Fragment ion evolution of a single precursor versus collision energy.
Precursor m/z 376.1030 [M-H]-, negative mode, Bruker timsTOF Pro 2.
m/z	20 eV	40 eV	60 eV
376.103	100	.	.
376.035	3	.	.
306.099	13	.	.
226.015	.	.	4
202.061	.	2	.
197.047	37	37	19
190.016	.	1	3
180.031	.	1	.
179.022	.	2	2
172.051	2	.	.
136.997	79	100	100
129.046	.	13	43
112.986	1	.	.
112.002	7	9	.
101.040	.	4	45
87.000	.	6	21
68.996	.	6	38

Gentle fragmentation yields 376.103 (C17H13F3N5O2-) as the main ion, while stronger fragmentation makes 136.997 (C3F3N2O-) the main ion.
FRAGMENTS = 306.099 C16H12N5O2-, 136.997 C3F3N2O-, 129.046 C8H5N2-, 68.996 CF3-
FORMULA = C17H14F3N5O2
SMILES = O=C(NC1(c2noc(C(F)(F)F)n2)CCCC1)c1cnnc2ccccc12
